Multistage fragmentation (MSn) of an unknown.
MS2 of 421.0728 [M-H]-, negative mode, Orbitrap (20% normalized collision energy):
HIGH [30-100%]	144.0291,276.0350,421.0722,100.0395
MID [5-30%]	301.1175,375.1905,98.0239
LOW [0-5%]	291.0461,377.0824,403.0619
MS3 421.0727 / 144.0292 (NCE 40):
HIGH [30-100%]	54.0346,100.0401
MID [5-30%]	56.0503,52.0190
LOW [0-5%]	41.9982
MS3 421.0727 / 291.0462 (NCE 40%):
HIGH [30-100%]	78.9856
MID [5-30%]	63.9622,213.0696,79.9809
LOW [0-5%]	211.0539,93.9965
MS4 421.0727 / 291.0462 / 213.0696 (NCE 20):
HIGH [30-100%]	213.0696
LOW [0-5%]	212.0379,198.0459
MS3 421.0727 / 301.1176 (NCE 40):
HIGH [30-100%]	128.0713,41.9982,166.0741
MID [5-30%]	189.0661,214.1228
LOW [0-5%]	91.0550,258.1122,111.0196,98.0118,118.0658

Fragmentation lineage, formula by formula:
C15H21N2O8S2-, minus C10H15NO4S2 gives C5H6NO4-
C15H21N2O8S2-, minus C5H6O4 gives C10H15N2O4S2-, minus CH2O2S gives C9H13N2O2S-
Predicted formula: C15H22N2O8S2. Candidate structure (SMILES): Cc1ccc(S(=O)(=O)NC(CCC(=O)O)C(=O)O)c(C)c1N(C)S(C)(=O)=O.
